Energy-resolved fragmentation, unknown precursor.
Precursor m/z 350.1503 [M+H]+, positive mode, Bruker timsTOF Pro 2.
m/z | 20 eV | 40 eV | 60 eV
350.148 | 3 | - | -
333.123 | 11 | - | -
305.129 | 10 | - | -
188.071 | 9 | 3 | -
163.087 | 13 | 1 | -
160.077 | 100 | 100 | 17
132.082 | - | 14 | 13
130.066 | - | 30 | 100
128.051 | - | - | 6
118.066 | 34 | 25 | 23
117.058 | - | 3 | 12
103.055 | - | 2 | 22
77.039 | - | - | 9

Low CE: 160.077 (C10H10NO+) most intense. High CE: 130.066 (C9H8N+) most intense.
Q: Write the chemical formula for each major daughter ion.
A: 333.123 C20H17N2O3+; 163.087 C9H11N2O+; 160.077 C10H10NO+; 132.082 C9H10N+; 130.066 C9H8N+; 118.066 C8H8N+; 117.058 C8H7N+; 103.055 C8H7+
Q: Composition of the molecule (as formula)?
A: C20H19N3O3
Q: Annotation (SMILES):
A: COc1cccc2[nH]cc(CC(=O)N3c4ccccc4CC3C(N)=O)c12
